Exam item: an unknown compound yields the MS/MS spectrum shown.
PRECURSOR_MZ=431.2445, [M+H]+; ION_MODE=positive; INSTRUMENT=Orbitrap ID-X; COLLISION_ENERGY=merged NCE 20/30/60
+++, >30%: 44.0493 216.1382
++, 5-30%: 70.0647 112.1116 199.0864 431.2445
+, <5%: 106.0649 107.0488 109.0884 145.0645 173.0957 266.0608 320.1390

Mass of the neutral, [M+H]+ basis: 431.2445 - 1.0073 = 430.2372 Da
52 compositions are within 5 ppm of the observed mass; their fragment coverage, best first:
C26H30N4O2 +0.8 ppm, 99%
C23H31FN4O3 -1.8 ppm, 98%
C24H35N2O3P -3.0 ppm, 98%
C25H35ClN2O2 -3.4 ppm, 98%
C20H36Cl2N6 -1.5 ppm, 96%
Formula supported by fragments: C26H30N4O2, +0.8 ppm, RDBE 14.
Assign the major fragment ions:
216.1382 C14H18NO+, loss of C12H13N3O
199.0864 C12H11N2O+, loss of C14H20N2O
145.0645 C10H9O+, loss of C16H22N4O
112.1116 C7H14N+, loss of C19H17N3O2
70.0647 C4H8N+, loss of C22H23N3O2
44.0493 C2H6N+, loss of C24H25N3O2
Spectrum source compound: Cc1ccccc1-n1ncc(C(=O)NC2CC3(CCN(C)CC3)Oc3ccccc32)c1C, C26H30N4O2.
